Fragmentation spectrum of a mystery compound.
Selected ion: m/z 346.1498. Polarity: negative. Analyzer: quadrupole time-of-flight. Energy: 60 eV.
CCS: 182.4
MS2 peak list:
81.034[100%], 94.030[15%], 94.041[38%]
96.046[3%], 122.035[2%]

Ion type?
[M-H]-
MolecularFormula:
C14H20F3N5O2
Tentative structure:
CN(C)C(=O)Cn1ccc(NC(=O)NC(C)(C2CC2)C(F)(F)F)n1
What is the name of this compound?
2-(3-{[(2-cyclopropyl-1,1,1-trifluoropropan-2-yl)carbamoyl]amino}-1H-pyrazol-1-yl)-N,N-dimethylacetamide
